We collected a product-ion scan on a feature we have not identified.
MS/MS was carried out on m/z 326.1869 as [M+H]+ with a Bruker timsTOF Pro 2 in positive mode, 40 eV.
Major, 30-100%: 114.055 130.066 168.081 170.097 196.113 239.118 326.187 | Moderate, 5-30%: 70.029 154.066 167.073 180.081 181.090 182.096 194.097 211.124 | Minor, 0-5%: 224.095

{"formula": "C19H23N3O2", "smiles": "O=C(N1CCOCC1)N1CCC(c2ccnc3ccccc23)CC1"}
